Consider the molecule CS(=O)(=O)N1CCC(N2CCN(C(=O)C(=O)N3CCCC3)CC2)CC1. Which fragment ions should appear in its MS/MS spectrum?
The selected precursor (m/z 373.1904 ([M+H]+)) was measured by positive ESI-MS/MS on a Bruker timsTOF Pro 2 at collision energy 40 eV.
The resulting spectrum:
strong (>30%): 84.0811 98.0607 108.0122 162.0593 169.0976
medium (5-30%): 83.0732 113.0717 195.1137 212.1388 224.1391 330.1477 373.1910
